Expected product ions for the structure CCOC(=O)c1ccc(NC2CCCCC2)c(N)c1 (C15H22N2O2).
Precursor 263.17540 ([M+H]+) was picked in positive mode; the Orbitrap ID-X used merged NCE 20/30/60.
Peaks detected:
55.05409 32
83.08537 15
92.04925 25
107.06022 3
108.06809 8
109.07590 9
135.05525 15
153.06580 33
181.09734 100
263.17585 14
